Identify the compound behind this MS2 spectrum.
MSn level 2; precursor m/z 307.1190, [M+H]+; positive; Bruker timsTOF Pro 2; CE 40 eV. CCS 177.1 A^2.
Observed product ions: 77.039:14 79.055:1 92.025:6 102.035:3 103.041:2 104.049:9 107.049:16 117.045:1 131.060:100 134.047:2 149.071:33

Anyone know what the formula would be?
C17H14N4O2
Which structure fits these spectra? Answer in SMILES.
COc1cccc(-c2noc(CNc3ccc(C#N)cc3)n2)c1
Name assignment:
4-({[3-(3-methoxyphenyl)-1,2,4-oxadiazol-5-yl]methyl}amino)benzonitrile
